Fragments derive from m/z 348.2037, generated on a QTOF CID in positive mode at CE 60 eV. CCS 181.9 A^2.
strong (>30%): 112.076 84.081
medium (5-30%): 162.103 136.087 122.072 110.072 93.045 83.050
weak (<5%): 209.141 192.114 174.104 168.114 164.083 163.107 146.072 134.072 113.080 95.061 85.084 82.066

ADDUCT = [M+H]+
FORMULA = C17H25N5O3
SMILES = Cc1nccc(NC2COCCC2NC(=O)CN2CCCCC2=O)n1
NAME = N-[(3S,4S)-3-[(2-methylpyrimidin-4-yl)amino]oxan-4-yl]-2-(2-oxopiperidin-1-yl)acetamide
